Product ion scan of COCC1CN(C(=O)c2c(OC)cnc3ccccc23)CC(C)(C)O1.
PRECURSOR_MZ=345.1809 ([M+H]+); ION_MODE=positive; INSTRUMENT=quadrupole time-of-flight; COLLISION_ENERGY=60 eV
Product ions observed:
160.0762 100, 117.0576 94, 145.0526 75, 158.0606 54, 143.0370 24, 144.0446 16, 130.0654 14, 129.0575 12, 172.0396 6, 128.0497 5, 186.0555 5, 170.0597 4
CCS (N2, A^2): 183.1
